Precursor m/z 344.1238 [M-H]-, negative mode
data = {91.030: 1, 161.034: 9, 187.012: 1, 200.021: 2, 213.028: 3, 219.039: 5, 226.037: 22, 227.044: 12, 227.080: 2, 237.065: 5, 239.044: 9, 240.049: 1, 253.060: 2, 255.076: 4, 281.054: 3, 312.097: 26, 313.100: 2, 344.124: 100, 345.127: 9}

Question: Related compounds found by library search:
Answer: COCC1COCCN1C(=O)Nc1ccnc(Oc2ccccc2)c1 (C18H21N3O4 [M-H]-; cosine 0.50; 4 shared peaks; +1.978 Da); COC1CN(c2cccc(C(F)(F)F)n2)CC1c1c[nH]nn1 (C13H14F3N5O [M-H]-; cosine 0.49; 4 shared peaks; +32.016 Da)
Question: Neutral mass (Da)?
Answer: 345.1300
Question: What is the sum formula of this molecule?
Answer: C15H18F3N3O3
Question: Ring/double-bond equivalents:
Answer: 7
Question: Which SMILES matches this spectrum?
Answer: N(C)C(=O)C1CCCC1Nc1nc(C(F)(F)F)ccc1C(=O)OC
Question: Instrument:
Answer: Bruker timsTOF Pro 2
Question: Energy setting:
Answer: 20/40/60 eV combined
Question: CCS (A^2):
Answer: 174.8
